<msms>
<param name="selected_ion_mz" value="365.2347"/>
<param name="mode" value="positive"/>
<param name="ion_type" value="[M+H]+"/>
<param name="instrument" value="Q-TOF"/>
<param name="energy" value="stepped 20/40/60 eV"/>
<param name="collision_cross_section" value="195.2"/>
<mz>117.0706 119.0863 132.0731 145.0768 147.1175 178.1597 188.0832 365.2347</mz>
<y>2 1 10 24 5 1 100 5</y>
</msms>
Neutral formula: C22H28N4O. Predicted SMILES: CN(Cc1ccc(C(C)(C)C)cc1)C(=O)NCCc1cn2ccccc2n1.
